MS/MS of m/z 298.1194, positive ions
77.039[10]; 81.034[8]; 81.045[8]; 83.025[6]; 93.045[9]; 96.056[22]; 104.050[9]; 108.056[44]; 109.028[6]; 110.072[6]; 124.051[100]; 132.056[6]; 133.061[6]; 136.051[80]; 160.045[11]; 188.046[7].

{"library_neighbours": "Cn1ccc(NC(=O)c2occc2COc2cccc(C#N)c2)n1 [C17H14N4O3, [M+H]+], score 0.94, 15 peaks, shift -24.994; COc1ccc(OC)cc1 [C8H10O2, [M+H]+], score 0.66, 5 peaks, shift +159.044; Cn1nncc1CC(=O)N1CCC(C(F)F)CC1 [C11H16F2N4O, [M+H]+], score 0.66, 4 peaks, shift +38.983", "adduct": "[M+H]+", "formula": "C16H15N3O3", "fragments": "188.046 C9H6N3O2+; 132.056 C7H6N3+; 124.051 C5H6N3O+; 108.056 C5H6N3+; 96.056 C4H6N3+; 81.045 C4H5N2+; 81.034 C5H5O+; 77.039 C6H5+", "smiles": "Cn1ccc(NC(=O)c2occc2COc2ccccc2)n1", "instrument": "Bruker timsTOF Pro 2", "collision_energy": "60 eV", "ccs": "166.9"}
